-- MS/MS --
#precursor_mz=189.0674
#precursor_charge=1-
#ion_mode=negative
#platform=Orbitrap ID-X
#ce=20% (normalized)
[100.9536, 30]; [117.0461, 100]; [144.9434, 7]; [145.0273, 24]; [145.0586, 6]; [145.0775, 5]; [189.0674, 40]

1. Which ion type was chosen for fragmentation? [M-H]-
2. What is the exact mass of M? 190.0742
3. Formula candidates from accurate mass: C10H10N2O2 (+2.4 ppm), C7H11FN2O3 (-3.7 ppm)
4. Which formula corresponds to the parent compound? C10H10N2O2
5. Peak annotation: 145.0775 C9H9N2-, 117.0461 C7H5N2-
6. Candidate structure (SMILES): CC(C(=O)O)n1cnc2ccccc21
